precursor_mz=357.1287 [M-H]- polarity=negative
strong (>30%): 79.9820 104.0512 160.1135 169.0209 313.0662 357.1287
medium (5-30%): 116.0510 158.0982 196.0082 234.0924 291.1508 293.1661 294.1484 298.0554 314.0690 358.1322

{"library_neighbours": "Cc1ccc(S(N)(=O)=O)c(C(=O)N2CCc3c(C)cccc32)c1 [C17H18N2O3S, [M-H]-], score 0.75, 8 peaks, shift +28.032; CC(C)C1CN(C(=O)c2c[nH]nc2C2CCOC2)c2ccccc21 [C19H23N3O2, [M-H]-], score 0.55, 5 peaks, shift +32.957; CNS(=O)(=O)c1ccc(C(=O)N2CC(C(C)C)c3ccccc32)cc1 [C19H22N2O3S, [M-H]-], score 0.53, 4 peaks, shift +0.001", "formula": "C19H22N2O3S", "fragments": "313.0662 C16H13N2O3S-; 160.1135 C11H14N-; 79.9820 H2NO2S-", "groups": "amide, sulfonamide, benzene ring", "smiles": "Cc1ccc(S(N)(=O)=O)c(C(=O)N2CC(C(C)C)c3ccccc32)c1", "instrument": "Bruker timsTOF Pro 2", "collision_energy": "40 eV", "ccs": "188.0"}
